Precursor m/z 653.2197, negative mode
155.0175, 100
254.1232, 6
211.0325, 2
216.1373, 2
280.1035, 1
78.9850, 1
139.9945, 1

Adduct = [2M-H]-
Formula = C15H21NO5S
Precursor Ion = C30H41N2O10S2-
Groups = carboxylic acid, amide, sulfone, benzene ring
Smiles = CC(C)(C)CN(CC(=O)O)C(=O)c1ccc(S(C)(=O)=O)cc1
Instrument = Bruker timsTOF Pro 2
Collision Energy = 60 eV
Ccs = 247.7
